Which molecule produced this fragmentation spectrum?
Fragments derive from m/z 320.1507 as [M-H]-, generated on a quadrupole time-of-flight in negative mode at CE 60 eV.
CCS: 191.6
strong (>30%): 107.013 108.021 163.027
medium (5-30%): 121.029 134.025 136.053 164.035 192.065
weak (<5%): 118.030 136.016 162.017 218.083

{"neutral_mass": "321.1576", "precursor_ion": "C17H22NO5-", "fragments": "192.065 C10H10NO3-; 136.053 C8H8O2-; 121.029 C7H5O2-", "formula": "C17H23NO5", "smiles": "CCOc1ccc(C(=O)N2CCC(C)(C(=O)O)C2)cc1OCC"}
